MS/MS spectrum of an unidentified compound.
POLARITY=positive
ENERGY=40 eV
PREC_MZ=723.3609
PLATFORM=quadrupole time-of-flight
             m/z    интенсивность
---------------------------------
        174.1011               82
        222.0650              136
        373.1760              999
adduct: [2M+Na]+
formula: C19H22N6O
smiles: Cc1cc(NC(=O)N2CCC(c3ccn[nH]3)CC2)nn1-c1ccccc1
